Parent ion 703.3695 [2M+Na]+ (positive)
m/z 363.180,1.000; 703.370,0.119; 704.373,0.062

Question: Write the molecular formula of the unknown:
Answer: C19H24N4O2
Question: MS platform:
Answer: Bruker timsTOF Pro 2
Question: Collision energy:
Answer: 20 eV
Question: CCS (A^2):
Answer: 272.5
